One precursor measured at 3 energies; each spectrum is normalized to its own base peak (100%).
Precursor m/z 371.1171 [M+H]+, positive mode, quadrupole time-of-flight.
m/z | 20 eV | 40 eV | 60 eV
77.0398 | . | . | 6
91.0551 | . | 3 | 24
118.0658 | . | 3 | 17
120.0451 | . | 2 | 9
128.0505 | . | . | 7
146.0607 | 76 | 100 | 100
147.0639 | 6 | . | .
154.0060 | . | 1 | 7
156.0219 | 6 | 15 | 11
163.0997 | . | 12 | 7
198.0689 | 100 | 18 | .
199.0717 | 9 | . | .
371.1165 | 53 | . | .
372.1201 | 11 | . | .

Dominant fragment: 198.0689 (C10H13ClNO+) at low energy, 146.0607 (C9H8NO+) at high energy.
Q: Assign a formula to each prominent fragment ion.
198.0689 C10H13ClNO+; 156.0219 C7H7ClNO+; 146.0607 C9H8NO+; 118.0658 C8H8N+; 91.0551 C7H7+
Give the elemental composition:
C20H19ClN2O3
Structure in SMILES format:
CCC1CN(C(=O)Cc2ccc3c(c2)NC(=O)C3)c2cccc(Cl)c2O1
